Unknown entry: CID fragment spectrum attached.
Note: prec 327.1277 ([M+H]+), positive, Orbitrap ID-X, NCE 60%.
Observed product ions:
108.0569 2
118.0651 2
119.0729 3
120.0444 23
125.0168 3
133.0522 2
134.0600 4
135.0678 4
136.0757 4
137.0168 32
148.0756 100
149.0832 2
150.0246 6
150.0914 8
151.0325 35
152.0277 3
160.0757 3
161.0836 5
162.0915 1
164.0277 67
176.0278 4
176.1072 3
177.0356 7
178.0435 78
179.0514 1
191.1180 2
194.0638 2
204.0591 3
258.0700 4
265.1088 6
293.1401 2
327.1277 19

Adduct [M+H]+ -> M = 327.1277 - 1.0073 = 326.1204 Da
The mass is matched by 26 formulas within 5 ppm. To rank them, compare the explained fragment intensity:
C17H18N4OS +0.9 ppm, 100%
C14H19FN4O2S -2.6 ppm, 97%
C14H16F2N4O3 +4.2 ppm, 79%
Equal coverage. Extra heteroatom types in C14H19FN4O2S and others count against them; C17H18N4OS stands (+0.9 ppm, RDBE 11).
Here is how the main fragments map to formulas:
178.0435 C8H8N3S+, loss of C9H11NO
164.0277 C7H6N3S+, loss of C10H13NO
148.0756 C9H10NO+, loss of C8H9N3S
137.0168 C6H5N2S+, loss of C11H14N2O
120.0444 C7H6NO+, loss of C10H13N3S
The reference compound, COc1cccc(N2CCN(c3nc4cnccc4s3)CC2)c1, has the formula C17H18N4OS.
